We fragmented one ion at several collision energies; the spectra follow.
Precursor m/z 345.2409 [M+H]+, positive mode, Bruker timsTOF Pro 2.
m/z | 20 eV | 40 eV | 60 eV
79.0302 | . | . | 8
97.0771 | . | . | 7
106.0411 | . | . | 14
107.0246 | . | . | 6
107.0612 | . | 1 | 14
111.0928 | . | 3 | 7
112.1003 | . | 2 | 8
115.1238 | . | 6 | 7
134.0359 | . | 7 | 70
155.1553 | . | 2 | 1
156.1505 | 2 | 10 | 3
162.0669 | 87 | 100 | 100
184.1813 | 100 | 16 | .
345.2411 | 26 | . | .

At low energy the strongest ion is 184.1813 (C10H22N3+), but at high energy 162.0669 (C8H8N3O+) outgrows it.
FRAGMENTS	184.1813 C10H22N3+, 162.0669 C8H8N3O+, 134.0359 C6H4N3O+, 107.0612 C6H7N2+, 106.0411 C5H4N3+
FORMULA	C18H28N6O
SMILES	CCN1CCN(C2CCN(C(=O)Nc3cnc(C4CC4)nc3)C2)CC1
